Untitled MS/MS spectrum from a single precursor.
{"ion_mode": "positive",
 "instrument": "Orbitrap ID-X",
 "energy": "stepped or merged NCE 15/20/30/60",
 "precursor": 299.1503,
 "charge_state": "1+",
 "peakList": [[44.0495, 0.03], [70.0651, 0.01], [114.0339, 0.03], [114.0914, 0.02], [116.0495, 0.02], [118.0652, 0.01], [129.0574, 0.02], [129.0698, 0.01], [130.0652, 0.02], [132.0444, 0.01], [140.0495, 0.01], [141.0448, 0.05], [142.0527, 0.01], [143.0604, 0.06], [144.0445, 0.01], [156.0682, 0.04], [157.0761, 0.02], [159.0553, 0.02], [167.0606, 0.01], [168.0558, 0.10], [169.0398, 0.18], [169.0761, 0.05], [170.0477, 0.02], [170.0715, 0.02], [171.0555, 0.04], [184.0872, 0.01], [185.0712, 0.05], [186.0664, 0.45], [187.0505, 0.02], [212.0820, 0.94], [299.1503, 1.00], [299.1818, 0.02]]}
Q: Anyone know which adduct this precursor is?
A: [M+H]+
Q: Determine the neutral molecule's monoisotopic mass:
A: 298.1430
Q: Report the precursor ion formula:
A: C16H19N4O2+
Q: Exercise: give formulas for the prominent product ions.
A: 212.0820 C12H10N3O+; 186.0664 C10H8N3O+; 169.0398 C10H5N2O+; 168.0558 C10H6N3+
Q: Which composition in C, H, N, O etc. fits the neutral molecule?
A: C16H18N4O2
Q: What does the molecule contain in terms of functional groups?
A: tertiary amine; benzene ring; indole; morpholine
Q: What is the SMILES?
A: O=c1c2[nH]c3ccccc3c2cnn1CCN1CCOCC1
